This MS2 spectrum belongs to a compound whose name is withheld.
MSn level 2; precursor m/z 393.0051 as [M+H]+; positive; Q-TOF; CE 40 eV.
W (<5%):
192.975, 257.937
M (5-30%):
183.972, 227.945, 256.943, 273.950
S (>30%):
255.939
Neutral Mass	391.9965
Precursor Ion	C15H13Cl2F2N2O2S+
Fragments	255.939 C10H4Cl2NOS+
Formula	C15H12Cl2F2N2O2S
Smiles	O=C(c1csc(-c2ccc(Cl)c(Cl)c2)n1)N1CCC(OC(F)F)C1
